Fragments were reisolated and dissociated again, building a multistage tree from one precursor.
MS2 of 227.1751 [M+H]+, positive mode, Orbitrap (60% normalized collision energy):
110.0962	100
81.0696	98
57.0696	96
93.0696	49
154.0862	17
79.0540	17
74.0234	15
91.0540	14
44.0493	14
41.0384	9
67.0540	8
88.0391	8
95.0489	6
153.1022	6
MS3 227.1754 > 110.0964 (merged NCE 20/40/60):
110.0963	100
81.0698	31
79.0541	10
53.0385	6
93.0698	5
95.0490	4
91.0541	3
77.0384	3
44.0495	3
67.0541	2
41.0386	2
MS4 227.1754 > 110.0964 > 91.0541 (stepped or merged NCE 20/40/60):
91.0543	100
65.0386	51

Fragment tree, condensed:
C12H23N2O2+ -(C5H11NO2)-> C7H12N+ -(H5N)-> C7H7+
FORMULA: C12H22N2O2
SMILES: O(C(=O)N1CC2CC(N)CC2C1)C(C)(C)C
